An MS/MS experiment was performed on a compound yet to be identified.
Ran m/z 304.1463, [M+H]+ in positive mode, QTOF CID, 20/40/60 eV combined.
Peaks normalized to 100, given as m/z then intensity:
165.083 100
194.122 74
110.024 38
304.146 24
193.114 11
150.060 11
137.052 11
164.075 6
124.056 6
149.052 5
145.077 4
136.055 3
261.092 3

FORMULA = C16H18FN3O2
GROUPS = amide, aniline nitrogen, benzene ring, aryl fluoride
NAME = 6-fluoro-4-(5-methyl-1,3-oxazole-4-carbonyl)-1-propyl-1,2,3,4-tetrahydroquinoxaline
SMILES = CCCN1CCN(C(=O)c2ncoc2C)c2cc(F)ccc21
